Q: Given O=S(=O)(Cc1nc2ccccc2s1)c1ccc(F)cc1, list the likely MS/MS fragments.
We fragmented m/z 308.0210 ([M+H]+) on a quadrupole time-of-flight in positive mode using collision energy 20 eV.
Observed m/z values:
S (> 30 %)	149.030 [C8H7NS+]	308.021 [C14H11FNO2S2+]	148.022
M (5–30 %)	142.996 [C6H4FOS+]	151.025	164.017
W (≤ 5 %)	150.018
